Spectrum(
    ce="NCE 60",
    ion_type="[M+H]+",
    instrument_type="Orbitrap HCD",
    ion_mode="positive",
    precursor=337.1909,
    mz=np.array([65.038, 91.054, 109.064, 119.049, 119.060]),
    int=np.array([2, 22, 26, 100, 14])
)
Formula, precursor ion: C21H25N2O2+. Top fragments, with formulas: 119.060 C7H7N2+, 119.049 C8H7O+, 91.054 C7H7+. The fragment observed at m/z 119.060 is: C7H7N2+. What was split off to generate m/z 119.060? C14H18O2. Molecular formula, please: C21H24N2O2. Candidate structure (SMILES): Cc1cccc(C(=O)N2CCCN(C(=O)c3cccc(C)c3)CC2)c1.
